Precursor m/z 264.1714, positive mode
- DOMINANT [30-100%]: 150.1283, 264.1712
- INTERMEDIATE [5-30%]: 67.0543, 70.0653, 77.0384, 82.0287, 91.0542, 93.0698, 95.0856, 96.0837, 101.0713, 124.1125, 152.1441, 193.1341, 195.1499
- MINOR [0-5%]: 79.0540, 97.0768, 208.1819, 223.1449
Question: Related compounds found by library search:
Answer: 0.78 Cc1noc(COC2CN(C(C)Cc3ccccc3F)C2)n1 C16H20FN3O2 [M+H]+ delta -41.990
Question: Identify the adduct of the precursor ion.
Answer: [M+H]+
Question: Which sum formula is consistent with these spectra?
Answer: C14H21N3O2
Question: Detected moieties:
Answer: tertiary amine
Question: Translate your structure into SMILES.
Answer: Cc1noc(COC2CN(CC3CC=CCC3)C2)n1
Question: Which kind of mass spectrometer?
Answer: Bruker timsTOF Pro 2
Question: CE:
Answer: 20/40/60 eV combined
Question: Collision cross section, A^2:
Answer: 164.2
